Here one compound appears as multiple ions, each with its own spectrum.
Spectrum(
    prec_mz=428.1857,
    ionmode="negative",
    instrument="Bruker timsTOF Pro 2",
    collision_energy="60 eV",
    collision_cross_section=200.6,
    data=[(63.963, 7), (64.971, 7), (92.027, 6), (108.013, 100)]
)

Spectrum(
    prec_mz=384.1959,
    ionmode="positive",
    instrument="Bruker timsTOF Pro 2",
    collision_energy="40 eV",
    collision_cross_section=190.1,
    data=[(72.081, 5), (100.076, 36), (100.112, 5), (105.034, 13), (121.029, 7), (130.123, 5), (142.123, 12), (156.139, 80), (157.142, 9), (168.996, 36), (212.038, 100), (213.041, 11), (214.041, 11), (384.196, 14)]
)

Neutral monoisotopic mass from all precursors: 383.1875 from 428.1857 as [M+HCOO]-; 383.1886 from 384.1959 as [M+H]+.
Molecular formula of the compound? C18H29N3O4S
Base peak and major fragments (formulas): from the [M+HCOO]- precursor, 108.013 C2H6NO2S-; 64.971 HO2S-; 63.963 O2S-
Top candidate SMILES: CC(C)CN1CCOC(CNC(=O)c2cccc(S(=O)(=O)N(C)C)c2)C1
